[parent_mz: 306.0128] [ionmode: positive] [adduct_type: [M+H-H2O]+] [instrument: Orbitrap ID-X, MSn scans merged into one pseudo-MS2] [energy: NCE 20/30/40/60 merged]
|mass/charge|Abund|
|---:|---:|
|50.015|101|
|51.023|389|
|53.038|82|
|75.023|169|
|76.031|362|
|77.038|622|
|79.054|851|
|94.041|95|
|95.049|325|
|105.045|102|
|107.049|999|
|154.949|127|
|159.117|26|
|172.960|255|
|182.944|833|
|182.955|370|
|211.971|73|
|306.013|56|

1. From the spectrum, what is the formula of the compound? C14H14BrNO3
2. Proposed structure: O=C(NCCC(O)c1ccoc1)c1cccc(Br)c1
